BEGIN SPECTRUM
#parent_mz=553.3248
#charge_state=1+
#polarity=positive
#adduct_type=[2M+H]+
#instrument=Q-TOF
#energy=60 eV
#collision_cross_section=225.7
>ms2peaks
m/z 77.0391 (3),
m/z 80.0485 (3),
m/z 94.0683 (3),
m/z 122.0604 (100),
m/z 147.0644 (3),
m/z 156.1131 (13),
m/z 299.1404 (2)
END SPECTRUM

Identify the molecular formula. C14H20N4O2. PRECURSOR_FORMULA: C28H41N8O4+. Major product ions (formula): 156.1131 C7H14N3O+, 122.0604 C7H8NO+, 77.0391 C6H5+. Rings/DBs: 7. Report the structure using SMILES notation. Cc1cc(C)c(C(=O)N2CCC3C(C2)NC(=O)N3C)[nH]1.
